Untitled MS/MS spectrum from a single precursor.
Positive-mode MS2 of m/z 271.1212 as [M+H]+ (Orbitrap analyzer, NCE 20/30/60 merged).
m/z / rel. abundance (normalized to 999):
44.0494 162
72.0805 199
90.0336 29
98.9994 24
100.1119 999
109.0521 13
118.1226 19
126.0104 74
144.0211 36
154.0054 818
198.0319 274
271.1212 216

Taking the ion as [M+H]+, the neutral mass is 271.1212 - 1.0073 = 270.1139 Da.
12 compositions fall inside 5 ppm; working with C13H19ClN2O2 (+1.5 ppm; RDBE 5).
Formulas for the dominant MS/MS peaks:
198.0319 C9H9ClNO2+, loss of diethylamine (C4H11N)
154.0054 C7H5ClNO+, loss of C6H15NO
144.0211 C6H7ClNO+, loss of C7H13NO
126.0104 C6H5ClN+, loss of C7H15NO2
100.1119 C6H14N+, loss of C7H6ClNO2
72.0805 C4H10N+, loss of C9H10ClNO2
44.0494 C2H6N+, loss of C11H14ClNO2
Parts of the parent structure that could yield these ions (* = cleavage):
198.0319 *CCOC(=O)c1ccc(N)cc1Cl
154.0054 *C(=O)c1ccc(N)cc1Cl
126.0104 *c1ccc(N)cc1Cl
100.1119 *CCN(CC)CC
Class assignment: Benzoic acids and derivatives
Annotated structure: Chloroprocaine (C13H19ClN2O2), c1(C(=O)OCCN(CC)CC)ccc(N)cc1Cl
